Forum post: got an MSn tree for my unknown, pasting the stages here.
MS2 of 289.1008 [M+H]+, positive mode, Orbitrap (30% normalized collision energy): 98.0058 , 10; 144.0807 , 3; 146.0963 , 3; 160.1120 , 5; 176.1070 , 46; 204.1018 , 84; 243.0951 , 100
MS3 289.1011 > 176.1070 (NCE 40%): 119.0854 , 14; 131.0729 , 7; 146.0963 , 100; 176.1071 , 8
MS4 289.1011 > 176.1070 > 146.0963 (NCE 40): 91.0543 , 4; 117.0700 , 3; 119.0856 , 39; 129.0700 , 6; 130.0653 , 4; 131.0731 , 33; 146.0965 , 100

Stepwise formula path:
C15H17N2O2S+ -(C4H3NOS)-> C11H14NO+ -(CH2O)-> C10H12N+
Anyone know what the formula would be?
C15H16N2O2S
Which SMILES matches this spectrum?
Cc1cccc2c1CCN(Cc1nccs1)C2C(=O)O
